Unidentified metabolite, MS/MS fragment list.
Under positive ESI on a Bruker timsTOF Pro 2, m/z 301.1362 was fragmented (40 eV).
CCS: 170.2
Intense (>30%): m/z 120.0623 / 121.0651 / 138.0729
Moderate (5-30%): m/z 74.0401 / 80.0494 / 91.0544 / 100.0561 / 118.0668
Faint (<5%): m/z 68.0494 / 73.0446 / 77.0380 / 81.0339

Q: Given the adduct [M+H]+, what is the neutral mass? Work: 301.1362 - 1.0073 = 300.1289 Da.
Taking C14H18F2N2O3 from the 36 candidates at 10 ppm (+1.2 ppm error, RDBE 6).
Formulas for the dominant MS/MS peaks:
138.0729 C5H10F2NO+, loss of C9H9NO2
121.0651 C8H9O+, loss of C6H10F2N2O2
120.0623 C5H8F2N+, loss of C9H11NO3
118.0668 C5H9FNO+, loss of C9H10FNO2
100.0561 C5H7FN+, loss of C9H12FNO3
91.0544 C7H7+, loss of C7H12F2N2O3; benzyl/tropylium
74.0401 C3H5FN+, loss of C11H14FNO3
Substructure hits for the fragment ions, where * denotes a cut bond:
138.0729 *N1CC(F)(F)CC1CO
121.0651 *Cc1cccc(OC)c1
120.0623 *CC1CC(F)(F)CN1*
91.0544 *Cc1cccc(*)c1
Verdict: 4,4-difluoro-2-(hydroxymethyl)-N-[(3-methoxyphenyl)methyl]pyrrolidine-1-carboxamide, formula C14H18F2N2O3, SMILES COc1cccc(CNC(=O)N2CC(F)(F)CC2CO)c1.
Stereo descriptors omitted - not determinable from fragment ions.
